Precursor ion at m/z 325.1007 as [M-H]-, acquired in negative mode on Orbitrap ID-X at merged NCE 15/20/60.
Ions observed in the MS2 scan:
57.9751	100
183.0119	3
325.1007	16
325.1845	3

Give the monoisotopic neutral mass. 326.1089
Fragment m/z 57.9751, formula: CNS-
How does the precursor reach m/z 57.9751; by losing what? C17H17NO2
Formula: C18H18N2O2S
In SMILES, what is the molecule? CCOC(=O)C1=C(C)NC(=S)NC1c1ccc2ccccc2c1
